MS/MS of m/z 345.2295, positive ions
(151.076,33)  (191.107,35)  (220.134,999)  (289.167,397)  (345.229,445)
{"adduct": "[M+H]+", "formula": "C19H28N4O2", "fragments": "289.167 C15H21N4O2+, 220.134 C13H18NO2+, 191.107 C12H15O2+", "smiles": "C(C)(C)(C)n1ncnc1CN1CCCC1c1cc(OC)ccc1OC", "instrument": "Bruker timsTOF Pro 2", "collision_energy": "20 eV"}
